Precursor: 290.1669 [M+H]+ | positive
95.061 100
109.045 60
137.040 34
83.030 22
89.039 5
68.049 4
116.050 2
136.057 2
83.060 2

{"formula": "C16H20FN3O", "precursor_ion": "C16H21FN3O+", "fragments": "137.040 C8H6FO+, 109.045 C7H6F+, 95.061 C5H7N2+, 89.039 C7H5+, 68.049 C4H6N+", "smiles": "CCCN(Cc1cnn(C)c1)C(=O)c1cccc(C)c1F", "instrument": "Bruker timsTOF Pro 2", "collision_energy": "60 eV", "ccs": "173.6"}
